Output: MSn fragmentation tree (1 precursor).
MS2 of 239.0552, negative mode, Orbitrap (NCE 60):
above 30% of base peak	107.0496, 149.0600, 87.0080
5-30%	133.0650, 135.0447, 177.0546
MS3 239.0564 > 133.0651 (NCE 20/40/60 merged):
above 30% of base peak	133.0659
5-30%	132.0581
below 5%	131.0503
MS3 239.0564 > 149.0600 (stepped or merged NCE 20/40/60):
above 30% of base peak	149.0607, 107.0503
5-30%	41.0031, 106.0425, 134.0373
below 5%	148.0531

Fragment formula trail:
C11H11O6- -(C2H2O5)-> C9H9O-
C11H11O6- -(C2H2O4)-> C9H9O2-
Q: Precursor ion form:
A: [M-H]-
Q: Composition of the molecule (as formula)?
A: C11H12O6
Q: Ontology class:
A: Phenylpropanoic acids
Q: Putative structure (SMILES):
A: O=C(O)CC(O)(Cc1ccc(O)cc1)C(=O)O
Q: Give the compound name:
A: Eucomic acid
